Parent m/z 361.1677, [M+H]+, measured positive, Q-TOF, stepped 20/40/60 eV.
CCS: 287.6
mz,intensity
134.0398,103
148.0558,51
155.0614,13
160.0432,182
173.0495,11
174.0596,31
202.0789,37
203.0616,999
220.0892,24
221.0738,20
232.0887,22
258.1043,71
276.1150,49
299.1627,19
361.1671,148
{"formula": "C18H21FN4O3", "smiles": "Cc1cc(C(=O)N2CC(OC(=O)NC(C)C)C2)nn1-c1ccc(F)cc1"}
